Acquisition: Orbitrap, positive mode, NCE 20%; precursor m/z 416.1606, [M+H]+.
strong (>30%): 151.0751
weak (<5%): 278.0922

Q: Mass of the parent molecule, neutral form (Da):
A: 415.1532
Q: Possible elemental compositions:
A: C24H21N3O4 (+0.3 ppm), C18H27Cl2N5O2 (-2.1 ppm), C19H21F4N3O3 (+3.4 ppm); 79 CHNOPSFCl formulas within 5 ppm
Q: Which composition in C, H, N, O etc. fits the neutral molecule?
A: C24H21N3O4
Q: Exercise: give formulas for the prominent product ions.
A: 278.0922 C16H12N3O2+, 151.0751 C9H11O2+
Q: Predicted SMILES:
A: COc1ccc(CNC(=O)c2nn(-c3ccccc3)c3ccccc3c2=O)c(OC)c1
